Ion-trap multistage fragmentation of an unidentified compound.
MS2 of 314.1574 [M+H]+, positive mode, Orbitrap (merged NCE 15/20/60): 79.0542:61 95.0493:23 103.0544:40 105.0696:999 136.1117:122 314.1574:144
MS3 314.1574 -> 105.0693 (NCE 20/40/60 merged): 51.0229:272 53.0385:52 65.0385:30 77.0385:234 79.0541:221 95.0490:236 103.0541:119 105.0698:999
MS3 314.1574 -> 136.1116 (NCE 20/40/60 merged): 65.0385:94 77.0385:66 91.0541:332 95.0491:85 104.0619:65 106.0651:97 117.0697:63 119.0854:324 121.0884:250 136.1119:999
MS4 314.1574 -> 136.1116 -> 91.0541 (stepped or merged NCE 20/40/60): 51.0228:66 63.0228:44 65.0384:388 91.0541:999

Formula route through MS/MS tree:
C19H24NOS+ -(C11H15NOS)-> C8H9+
C19H24NOS+ -(C10H10OS)-> C9H14N+ -(C2H7N)-> C7H7+
Q: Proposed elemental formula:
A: C19H23NOS
Q: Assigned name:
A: N-mesityl-2-[(2-methylbenzyl)sulfanyl]acetamide
Q: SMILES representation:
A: Cc1cc(C)c(NC(=O)CSCc2ccccc2C)c(C)c1
